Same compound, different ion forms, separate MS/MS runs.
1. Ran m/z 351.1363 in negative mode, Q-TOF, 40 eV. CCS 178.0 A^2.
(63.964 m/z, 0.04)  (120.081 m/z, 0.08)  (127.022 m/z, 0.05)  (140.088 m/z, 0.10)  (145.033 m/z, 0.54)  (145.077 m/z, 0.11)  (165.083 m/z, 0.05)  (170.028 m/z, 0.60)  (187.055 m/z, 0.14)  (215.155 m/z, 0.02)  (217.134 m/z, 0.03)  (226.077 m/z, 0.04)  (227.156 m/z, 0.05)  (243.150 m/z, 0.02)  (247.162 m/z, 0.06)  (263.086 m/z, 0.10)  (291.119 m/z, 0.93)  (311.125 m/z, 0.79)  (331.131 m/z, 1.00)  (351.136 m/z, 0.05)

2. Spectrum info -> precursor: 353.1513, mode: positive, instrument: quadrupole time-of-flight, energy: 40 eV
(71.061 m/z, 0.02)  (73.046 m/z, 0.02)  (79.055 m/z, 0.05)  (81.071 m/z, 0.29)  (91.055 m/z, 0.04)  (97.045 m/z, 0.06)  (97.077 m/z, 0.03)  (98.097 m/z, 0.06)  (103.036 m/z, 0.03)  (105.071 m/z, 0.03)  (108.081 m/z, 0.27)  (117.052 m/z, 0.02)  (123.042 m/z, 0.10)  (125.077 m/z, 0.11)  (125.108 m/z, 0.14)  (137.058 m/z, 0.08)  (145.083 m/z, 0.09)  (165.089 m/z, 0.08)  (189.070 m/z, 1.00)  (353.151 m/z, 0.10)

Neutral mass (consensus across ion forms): 352.1436 from 351.1363 as [M-H]-, 352.1440 from 353.1513 as [M+H]+
What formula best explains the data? C15H23F3N2O2S. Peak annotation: from the [M+H]+ precursor, 165.089 C8H12F3+; 145.083 C8H11F2+; 137.058 C6H8F3+; 123.042 C5H6F3+; 81.071 C6H9+. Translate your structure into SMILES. N#CC1(CS(=O)(=O)NC2CCCCC2CC(F)(F)F)CCCC1.
